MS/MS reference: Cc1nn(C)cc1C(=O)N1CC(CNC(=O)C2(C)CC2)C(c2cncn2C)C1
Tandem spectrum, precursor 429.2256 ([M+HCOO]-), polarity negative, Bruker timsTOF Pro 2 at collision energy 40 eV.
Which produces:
98.0603 84;
138.0663 100;
232.1440 3;
244.1450 45;
272.1497 4;
284.1513 39;
383.2157 27;
384.2231 6
Ion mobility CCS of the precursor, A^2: 218.5
